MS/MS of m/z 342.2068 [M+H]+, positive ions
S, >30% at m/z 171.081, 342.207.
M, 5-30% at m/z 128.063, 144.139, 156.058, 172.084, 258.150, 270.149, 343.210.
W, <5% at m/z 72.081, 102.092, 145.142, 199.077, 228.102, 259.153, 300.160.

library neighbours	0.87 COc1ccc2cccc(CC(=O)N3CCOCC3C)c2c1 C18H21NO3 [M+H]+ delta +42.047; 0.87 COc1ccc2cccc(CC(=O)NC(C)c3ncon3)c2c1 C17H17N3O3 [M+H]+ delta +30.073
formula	C21H27NO3
smiles	COc1ccc2cccc(CC(=O)N(C(C)C)C3CCOCC3)c2c1
instrument	Bruker timsTOF Pro 2
collision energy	20/40/60 eV combined
ccs	183.2
